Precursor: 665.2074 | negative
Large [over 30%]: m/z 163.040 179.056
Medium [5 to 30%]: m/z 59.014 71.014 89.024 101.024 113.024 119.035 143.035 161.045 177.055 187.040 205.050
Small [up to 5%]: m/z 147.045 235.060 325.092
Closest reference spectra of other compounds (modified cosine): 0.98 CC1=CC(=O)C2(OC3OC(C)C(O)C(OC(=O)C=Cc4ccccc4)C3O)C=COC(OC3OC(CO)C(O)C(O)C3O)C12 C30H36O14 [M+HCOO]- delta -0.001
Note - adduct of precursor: [M+HCOO]-
Elemental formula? C30H36O14
Based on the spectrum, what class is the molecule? Terpene glycosides
Inferred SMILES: CC1=CC(=O)C2(OC3OC(C)C(O)C(O)C3OC(=O)C=Cc3ccccc3)C=COC(OC3OC(CO)C(O)C(O)C3O)C12
Instrument: Orbitrap ID-X
Energy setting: NCE 15%
